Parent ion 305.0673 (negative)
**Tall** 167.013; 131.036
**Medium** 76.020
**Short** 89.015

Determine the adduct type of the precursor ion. [M-H]-. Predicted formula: C11H11ClN8O. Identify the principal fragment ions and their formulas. 167.013 C6H4ClN4-, 131.036 C6H3N4-. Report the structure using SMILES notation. Cn1cnnc1CNC(=O)Nc1nc2cc(Cl)ccn2n1. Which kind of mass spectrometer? Bruker timsTOF Pro 2. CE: 40 eV. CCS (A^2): 173.6.
